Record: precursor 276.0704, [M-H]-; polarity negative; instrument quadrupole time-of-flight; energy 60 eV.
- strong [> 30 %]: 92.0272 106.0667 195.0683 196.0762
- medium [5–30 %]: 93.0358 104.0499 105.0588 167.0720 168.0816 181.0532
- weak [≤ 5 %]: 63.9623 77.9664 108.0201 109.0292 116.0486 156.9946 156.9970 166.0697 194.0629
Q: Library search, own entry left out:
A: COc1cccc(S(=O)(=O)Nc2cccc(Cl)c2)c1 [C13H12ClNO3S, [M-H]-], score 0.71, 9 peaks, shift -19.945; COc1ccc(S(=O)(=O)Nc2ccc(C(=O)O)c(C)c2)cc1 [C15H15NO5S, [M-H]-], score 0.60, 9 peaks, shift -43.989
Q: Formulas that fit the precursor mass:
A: C14H15NO3S (+1.5 ppm), C8H18Cl2FN3O2 (+6.0 ppm), C13H18Cl2FN (-8.5 ppm); 28 CHNOPSFCl formulas within 10 ppm
Q: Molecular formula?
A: C14H15NO3S
Q: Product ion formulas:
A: 106.0667 C7H8N-; 105.0588 C7H7N-; 104.0499 C7H6N-; 93.0358 C6H5O-; 92.0272 C6H4O-
Q: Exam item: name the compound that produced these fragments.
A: 3-methoxy-N-(4-methylphenyl)benzene-1-sulfonamide
Q: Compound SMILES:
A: COc1cccc(S(=O)(=O)Nc2ccc(C)cc2)c1
